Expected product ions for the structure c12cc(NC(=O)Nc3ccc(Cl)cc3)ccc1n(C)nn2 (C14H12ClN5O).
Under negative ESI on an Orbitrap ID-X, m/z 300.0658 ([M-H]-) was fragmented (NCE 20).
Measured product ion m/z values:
119.0608 = 5 <C7H7N2->
126.0109 = 100 <C6H5ClN->
147.0668 = 24 <C7H7N4->
163.0327 = 6
